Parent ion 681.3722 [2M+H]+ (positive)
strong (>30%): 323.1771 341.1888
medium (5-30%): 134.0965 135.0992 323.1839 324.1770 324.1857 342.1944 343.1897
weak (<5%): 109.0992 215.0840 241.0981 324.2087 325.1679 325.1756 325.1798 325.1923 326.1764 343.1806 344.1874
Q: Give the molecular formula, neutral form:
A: C17H28N2O3S
Q: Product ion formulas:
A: 341.1888 C17H29N2O3S+, 323.1771 C17H27N2O2S+, 134.0965 C9H12N+
Q: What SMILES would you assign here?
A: CC(NCc1ccc(S(=O)(=O)N(C)C)cc1)C1(O)CCCCC1
Q: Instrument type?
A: Bruker timsTOF Pro 2
Q: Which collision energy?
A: 20/40/60 eV combined
Q: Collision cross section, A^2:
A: 249.3
